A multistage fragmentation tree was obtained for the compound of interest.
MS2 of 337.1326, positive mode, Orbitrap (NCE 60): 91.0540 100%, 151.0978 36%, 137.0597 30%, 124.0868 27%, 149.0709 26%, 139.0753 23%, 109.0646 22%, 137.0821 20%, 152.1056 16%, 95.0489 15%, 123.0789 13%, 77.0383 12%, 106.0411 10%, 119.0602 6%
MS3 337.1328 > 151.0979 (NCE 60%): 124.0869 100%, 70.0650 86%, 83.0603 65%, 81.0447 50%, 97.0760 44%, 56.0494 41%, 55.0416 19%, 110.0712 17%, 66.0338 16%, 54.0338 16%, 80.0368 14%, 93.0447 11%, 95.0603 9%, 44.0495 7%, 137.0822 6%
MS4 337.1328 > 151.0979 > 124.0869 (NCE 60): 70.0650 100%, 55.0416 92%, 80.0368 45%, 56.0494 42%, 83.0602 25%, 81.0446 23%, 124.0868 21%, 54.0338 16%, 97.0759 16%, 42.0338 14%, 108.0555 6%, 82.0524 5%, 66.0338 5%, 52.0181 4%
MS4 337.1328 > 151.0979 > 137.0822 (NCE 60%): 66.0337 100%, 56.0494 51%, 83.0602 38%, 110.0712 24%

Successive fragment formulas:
C15H21N4O3S+ -(C8H10O3S)-> C7H11N4+ -(CHN)-> C6H10N3+
C15H21N4O3S+ -(C8H10O3S)-> C7H11N4+ -(CH2)-> C6H9N4+
{"adduct": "[M+H]+", "formula": "C15H20N4O3S", "smiles": "COc1ccc(S(=O)(=O)NCc2nccc(N(C)C)n2)cc1C"}
